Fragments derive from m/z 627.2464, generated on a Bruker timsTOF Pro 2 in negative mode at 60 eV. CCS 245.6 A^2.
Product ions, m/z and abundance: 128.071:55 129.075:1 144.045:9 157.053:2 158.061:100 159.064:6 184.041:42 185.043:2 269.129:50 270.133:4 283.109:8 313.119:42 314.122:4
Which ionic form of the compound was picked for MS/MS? [2M-H]-. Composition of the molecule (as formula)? C17H18N2O4. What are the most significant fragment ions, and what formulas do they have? 313.119 C17H17N2O4-, 283.109 C16H15N2O3-, 269.129 C16H17N2O2-, 184.041 C11H6NO2-, 158.061 C10H8NO-, 144.045 C9H6NO-, 128.071 C6H10NO2-. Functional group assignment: carboxylic acid; amide; benzene ring; pyridine; pyrrolidine. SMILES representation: CC1(C(=O)O)CCN(C(=O)Cn2ccc(=O)c3ccccc32)C1.
